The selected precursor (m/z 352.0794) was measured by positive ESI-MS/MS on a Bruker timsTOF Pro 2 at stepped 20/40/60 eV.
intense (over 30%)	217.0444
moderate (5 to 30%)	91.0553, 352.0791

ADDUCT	[M+H]+
FORMULA	C15H17N3O3S2
PRECURSOR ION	C15H18N3O3S2+
GROUPS	sulfone, urea, benzene ring, thiazole
SMILES	O=C(Nc1ncc(Cc2ccccc2)s1)N1CCS(=O)(=O)CC1
NAME	N-(5-benzyl-1,3-thiazol-2-yl)-1,1-dioxo-1lambda6-thiomorpholine-4-carboxamide
